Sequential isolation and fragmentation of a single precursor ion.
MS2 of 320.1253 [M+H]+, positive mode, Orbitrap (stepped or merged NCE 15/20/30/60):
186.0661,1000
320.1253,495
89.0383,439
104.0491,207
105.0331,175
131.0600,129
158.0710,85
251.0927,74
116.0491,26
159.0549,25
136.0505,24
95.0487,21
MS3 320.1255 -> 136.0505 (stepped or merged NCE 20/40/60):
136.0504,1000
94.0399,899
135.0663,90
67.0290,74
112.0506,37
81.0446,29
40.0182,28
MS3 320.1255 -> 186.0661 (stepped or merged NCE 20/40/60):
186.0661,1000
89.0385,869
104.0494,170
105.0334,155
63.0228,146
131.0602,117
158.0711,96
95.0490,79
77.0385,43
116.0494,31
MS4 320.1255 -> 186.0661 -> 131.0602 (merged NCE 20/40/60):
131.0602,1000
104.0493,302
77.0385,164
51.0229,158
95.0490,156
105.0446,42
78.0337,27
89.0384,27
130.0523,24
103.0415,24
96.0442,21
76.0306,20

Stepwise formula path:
C16H14N7O+ -(C6H6N4)-> C10H8N3O+ -(C2HNO)-> C8H7N2+
{"formula": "C16H13N7O", "smiles": "O=C(Nc1ccnc2ccnn12)c1ccc(Cn2cncn2)cc1"}
